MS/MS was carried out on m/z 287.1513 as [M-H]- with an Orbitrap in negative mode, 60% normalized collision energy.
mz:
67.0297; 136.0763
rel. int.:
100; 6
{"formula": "C15H20N4O2", "fragments": "136.0763 C8H10NO-, 67.0297 C3H3N2-", "groups": "amide, pyridine, pyrazole", "smiles": "CCc1[nH]c(=O)c(C(=O)N(C)CCn2cccn2)cc1C"}
